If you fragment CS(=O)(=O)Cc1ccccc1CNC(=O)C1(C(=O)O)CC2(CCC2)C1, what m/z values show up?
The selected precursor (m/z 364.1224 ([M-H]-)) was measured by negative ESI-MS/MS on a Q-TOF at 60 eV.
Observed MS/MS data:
strong (>30%): 78.986 138.092 63.964
medium (5-30%): 116.050 110.061
Collision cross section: 187.4
